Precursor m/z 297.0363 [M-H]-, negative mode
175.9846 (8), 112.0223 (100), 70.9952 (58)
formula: C12H14N2O3S2
fragments: 175.9846 C5H6NO2S2-; 112.0223 C5H6NS-
groups: phenol, aniline nitrogen, sulfonamide, benzene ring, thiazole
name: N-(2-hydroxy-6-methylphenyl)-2,4-dimethyl-1,3-thiazole-5-sulfonamide
smiles: Cc1nc(C)c(S(=O)(=O)Nc2c(C)cccc2O)s1
instrument: Bruker timsTOF Pro 2
collision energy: 40 eV
ccs: 169.7
